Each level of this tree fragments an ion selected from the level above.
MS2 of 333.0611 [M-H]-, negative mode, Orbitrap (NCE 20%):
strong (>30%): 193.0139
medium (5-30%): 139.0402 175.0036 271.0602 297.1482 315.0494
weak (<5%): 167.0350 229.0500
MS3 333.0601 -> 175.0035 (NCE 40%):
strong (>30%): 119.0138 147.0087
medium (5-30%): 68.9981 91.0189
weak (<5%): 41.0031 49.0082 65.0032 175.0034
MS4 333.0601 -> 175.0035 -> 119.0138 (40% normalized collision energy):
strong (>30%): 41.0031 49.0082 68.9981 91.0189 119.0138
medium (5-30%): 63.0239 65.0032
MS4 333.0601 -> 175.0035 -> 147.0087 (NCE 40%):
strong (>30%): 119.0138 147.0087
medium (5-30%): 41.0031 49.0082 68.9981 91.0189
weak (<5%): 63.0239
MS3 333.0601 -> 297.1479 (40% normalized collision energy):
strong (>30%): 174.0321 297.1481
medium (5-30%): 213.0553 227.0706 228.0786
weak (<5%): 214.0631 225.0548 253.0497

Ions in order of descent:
C16H13O8- -(C7H10O4)-> C9H3O4- -(C2O2)-> C7H3O2-
C16H13O8- -(C7H10O4)-> C9H3O4- -(CO)-> C8H3O3-
1. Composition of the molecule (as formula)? C16H14O8
2. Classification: Phenylpropanoids and polyketides > Flavonoids > Flavans
3. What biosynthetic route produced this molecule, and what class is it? Shikimates and Phenylpropanoids / Flavonoids
4. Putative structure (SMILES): Cc1c(O)cc2c(c1O)C(=O)C(O)C(c1cc(O)c(O)c(O)c1)O2
5. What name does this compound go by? Cedrin
